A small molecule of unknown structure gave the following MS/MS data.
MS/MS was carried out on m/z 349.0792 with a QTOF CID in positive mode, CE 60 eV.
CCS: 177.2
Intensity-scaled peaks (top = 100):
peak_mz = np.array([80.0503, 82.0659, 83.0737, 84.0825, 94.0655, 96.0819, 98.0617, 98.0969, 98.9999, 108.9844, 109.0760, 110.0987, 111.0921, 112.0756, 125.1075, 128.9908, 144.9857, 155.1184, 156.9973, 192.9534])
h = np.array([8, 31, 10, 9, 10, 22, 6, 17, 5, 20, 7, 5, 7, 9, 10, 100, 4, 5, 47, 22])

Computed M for [M+H]+: 349.0792 - 1.0073 = 348.0719
Even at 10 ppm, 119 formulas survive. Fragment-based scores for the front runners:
C12H17N2O8P -0.9 ppm, 94%
C9H15F3N4O5S +1.1 ppm, 88%
C14H18ClFN2O3S +2.5 ppm, 94%
C13H18FN2O4PS +3.0 ppm, 94%
Explained-intensity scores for C14H18ClFN2O3S and C12H17N2O8P are indistinguishable; the molecular formula is C14H18ClFN2O3S (+2.5 ppm, RDBE 6).
Peak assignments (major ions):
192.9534 C6H3ClFO2S+, loss of C8H16N2O
128.9908 C6H3ClF+, loss of C8H16N2O3S
108.9844 C6H2Cl+, loss of C8H17FN2O3S
96.0819 C6H10N+, loss of C8H9ClFNO3S
82.0659 C5H8N+, loss of C9H11ClFNO3S
Matched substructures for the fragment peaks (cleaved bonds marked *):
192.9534 *S(=O)(=O)c1cccc(Cl)c1F
128.9908 *c1cccc(Cl)c1F
108.9844 *c1cccc(Cl)c1*
96.0819 *C1CCN(C)CC1*
We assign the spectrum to 4-(3-chloro-2-fluorobenzenesulfonyl)-6-methyl-octahydro-2H-pyrido[4,3-b][1,4]oxazine, formula C14H18ClFN2O3S, SMILES CN1CCC2OCCN(S(=O)(=O)c3cccc(Cl)c3F)C2C1.
